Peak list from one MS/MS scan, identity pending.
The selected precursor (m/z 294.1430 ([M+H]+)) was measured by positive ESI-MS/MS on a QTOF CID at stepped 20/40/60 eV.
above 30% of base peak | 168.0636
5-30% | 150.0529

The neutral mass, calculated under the [M+H]+ assumption, is 294.1430 - 1.0073 = 293.1357 Da.
Elemental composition C12H18F3N3O2 (+2.1 ppm, RDBE 4), picked from 18 formulas within 10 ppm.
Peak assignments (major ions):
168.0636 C6H9F3NO+, loss of C6H10N2O
150.0529 C6H7F3N+, loss of C6H12N2O2
Cleaved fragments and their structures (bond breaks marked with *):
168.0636 *CN1CCC(O)(C(F)(F)F)C1
150.0529 *CN1CCC(*)(C(F)(F)F)C1
The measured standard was 1-[(3-tert-butyl-1,2,4-oxadiazol-5-yl)methyl]-3-(trifluoromethyl)pyrrolidin-3-ol (C12H18F3N3O2), SMILES CC(C)(C)c1noc(CN2CCC(O)(C(F)(F)F)C2)n1.
Remember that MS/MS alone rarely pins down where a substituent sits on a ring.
